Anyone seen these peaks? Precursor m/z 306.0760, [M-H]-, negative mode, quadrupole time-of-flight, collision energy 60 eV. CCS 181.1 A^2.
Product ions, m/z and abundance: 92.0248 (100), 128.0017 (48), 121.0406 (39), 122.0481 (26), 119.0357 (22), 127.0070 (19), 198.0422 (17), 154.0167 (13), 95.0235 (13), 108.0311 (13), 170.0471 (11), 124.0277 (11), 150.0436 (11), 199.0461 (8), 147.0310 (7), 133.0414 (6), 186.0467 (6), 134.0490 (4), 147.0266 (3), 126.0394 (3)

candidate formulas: C10H18Cl2F3N3 (+0.9 ppm), C12H22NO2PS2 (+1.0 ppm), C13H14ClN5O2 (-1.1 ppm), C16H12F3NO2 (+4.1 ppm), C11H13N7O2S (-6.1 ppm); 54 CHNOPSFCl formulas within 10 ppm
formula: C13H14ClN5O2
fragments: 133.0414 C7H5N2O-
smiles: C1CC(c2ncc(OC)c(=O)[nH]2)N(c2ncncc2Cl)C1
